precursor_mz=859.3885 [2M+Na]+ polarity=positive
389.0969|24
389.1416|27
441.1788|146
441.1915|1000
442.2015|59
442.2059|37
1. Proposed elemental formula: C24H26N4O3
2. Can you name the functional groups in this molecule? amide; benzene ring; pyrazole
3. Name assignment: 2-{1-[(2S,3S)-2-(1-benzyl-1H-pyrazol-4-yl)oxolan-3-yl]-N-methylformamido}-N-phenylacetamide
4. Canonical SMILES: CN(CC(=O)Nc1ccccc1)C(=O)C1CCOC1c1cnn(Cc2ccccc2)c1
5. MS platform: Bruker timsTOF Pro 2
6. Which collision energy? 60 eV
7. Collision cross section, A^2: 286.4
